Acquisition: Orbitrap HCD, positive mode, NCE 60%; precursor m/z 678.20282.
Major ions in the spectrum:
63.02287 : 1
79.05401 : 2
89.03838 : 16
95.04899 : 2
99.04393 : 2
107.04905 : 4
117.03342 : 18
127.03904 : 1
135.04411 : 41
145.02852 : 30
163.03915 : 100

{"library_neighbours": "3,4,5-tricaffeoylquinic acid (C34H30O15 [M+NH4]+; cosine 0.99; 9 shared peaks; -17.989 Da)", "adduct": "[M+NH4]+", "neutral_mass": "660.1690", "formula": "C31H32O16", "fragments": "163.03915 C9H7O3+, 145.02852 C9H5O2+, 135.04411 C8H7O2+, 117.03342 C8H5O+, 89.03838 C7H5+", "class": "Organic acids and derivatives > Carboxylic acids and derivatives > Pentacarboxylic acids and derivatives", "smiles": "c1cc(O)c(O)cc1C=CC(=O)OC1CC(O)(C(=O)O)CC(OC(=O)C=Cc2ccc(O)c(O)c2)C1OC(=O)CC(C)(O)CC(=O)O"}
